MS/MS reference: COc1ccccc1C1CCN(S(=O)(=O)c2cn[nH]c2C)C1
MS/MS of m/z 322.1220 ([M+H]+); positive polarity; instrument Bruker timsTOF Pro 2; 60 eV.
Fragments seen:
strong, > 30 %: 91.055 / 97.041 / 103.055 / 121.066 / 128.062 / 131.050 / 145.007 / 146.074
CCS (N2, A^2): 168.8
